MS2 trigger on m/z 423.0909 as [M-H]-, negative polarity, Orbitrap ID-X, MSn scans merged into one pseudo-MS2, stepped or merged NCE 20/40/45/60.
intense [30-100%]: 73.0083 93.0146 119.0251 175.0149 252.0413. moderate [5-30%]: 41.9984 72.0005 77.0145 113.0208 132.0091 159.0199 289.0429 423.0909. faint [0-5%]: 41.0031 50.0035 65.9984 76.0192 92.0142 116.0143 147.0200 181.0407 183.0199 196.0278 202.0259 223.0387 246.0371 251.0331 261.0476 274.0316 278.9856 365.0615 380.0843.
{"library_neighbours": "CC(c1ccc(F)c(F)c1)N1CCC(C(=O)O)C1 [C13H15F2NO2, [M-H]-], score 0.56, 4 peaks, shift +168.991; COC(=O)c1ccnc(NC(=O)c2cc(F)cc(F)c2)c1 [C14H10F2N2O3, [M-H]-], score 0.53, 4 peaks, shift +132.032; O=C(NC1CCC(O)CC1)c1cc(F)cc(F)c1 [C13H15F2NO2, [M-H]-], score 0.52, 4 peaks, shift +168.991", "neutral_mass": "424.0983", "formula": "C21H14F2N4O4", "precursor_ion": "C21H13F2N4O4-", "fragments": "252.0413 C13H6N3O3-, 93.0146 C6H2F-, 73.0083 C6H-", "groups": "amide, phenol, methoxy, benzene ring, pyridine, aryl fluoride", "smiles": "COc1ccc(-c2noc(-c3ccc(NC(=O)c4cc(F)cc(F)c4)cc3O)n2)cn1"}
